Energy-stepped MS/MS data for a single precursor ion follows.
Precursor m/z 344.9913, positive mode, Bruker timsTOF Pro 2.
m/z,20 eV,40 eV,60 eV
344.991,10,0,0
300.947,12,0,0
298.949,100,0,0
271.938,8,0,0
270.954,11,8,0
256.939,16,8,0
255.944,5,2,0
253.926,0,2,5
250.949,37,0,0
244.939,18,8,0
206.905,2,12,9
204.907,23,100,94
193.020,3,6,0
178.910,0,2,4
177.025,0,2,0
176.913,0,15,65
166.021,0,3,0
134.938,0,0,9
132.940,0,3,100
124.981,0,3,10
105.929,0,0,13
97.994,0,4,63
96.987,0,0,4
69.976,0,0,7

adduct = [M+H]+
fragments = 298.949 C10H8BrN2O2S+; 270.954 C9H8BrN2OS+; 256.939 C8H6BrN2OS+; 250.949 C6H8BrN2O2S+; 244.939 C7H6BrN2OS+; 204.907 C4H2BrN2OS+; 176.913 C3H2BrN2S+
formula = C12H13BrN2O3S
smiles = C#CCCCC(=O)Nc1nc(C(=O)OCC)c(Br)s1
name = ethyl 5-bromo-2-(hex-5-ynamido)-1,3-thiazole-4-carboxylate
